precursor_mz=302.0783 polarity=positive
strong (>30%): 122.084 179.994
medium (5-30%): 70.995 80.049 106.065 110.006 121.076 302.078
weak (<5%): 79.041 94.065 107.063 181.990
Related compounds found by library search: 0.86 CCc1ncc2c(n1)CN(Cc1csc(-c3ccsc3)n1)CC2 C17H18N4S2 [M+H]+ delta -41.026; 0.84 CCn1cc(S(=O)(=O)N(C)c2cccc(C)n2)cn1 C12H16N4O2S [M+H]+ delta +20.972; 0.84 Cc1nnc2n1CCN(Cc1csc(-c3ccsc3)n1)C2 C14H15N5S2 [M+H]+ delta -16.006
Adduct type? [M+H]+
Elemental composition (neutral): C15H15N3S2
Fragment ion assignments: 179.994 C8H6NS2+, 122.084 C7H10N2+, 121.076 C7H9N2+
Structural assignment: CC(NCc1csc(-c2cccs2)n1)c1ccncc1
Identity: [1-(pyridin-4-yl)ethyl]({[2-(thiophen-2-yl)-1,3-thiazol-4-yl]methyl})amine
Which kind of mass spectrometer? Bruker timsTOF Pro 2
Which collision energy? stepped 20/40/60 eV
CCS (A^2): 162.5
